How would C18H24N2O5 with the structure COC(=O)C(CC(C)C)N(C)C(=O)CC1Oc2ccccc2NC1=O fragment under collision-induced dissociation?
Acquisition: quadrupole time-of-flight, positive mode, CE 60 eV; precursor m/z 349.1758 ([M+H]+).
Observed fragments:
93.0345:46[C6H5O+] 100.1133:92[C6H14N+] 120.0451:999[C7H6NO+] 148.0403:268[C8H6NO2+]
CCS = 185.7
